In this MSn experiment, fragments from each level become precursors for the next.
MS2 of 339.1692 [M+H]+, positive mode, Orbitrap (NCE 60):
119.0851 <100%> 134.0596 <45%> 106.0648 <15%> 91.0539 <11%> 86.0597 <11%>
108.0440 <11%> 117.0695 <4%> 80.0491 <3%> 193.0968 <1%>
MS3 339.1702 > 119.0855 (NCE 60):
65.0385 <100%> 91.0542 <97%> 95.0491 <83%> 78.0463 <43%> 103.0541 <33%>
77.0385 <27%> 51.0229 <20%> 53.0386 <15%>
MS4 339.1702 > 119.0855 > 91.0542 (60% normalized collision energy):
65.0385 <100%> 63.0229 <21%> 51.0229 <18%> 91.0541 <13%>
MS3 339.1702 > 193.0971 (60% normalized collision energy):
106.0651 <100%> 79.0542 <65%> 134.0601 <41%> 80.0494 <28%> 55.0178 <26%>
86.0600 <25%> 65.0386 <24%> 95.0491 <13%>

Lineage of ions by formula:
C20H23N2O3+ -(C11H12N2O3)-> C9H11+ -(C2H4)-> C7H7+
C20H23N2O3+ -(C10H10O)-> C10H13N2O2+
Question: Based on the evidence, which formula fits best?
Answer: C20H22N2O3
Question: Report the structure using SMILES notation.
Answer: CNC(=O)C1CN(C(=O)Cc2cc(C)ccc2C)c2ccccc2O1
